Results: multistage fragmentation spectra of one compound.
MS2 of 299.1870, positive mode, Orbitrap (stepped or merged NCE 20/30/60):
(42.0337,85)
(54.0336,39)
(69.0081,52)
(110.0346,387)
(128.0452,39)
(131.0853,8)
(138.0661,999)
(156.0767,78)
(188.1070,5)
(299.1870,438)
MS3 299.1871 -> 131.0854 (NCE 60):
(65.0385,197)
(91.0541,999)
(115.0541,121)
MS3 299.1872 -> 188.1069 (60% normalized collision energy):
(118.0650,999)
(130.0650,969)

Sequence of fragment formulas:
C17H23N4O+ -(C7H12N4O)-> C10H11+
C17H23N4O+ -(C5H9N3)-> C12H14NO+
1. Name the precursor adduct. [M+H]+
2. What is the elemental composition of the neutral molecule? C17H22N4O
3. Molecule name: 1-(2-ethyl-5-methyl-2H-1,2,3-triazole-4-carbonyl)-1,2,3,4,5,6-hexahydro-1-benzazocine
4. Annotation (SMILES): CCn1nc(C)c(C(=O)N2CCCCCc3ccccc32)n1
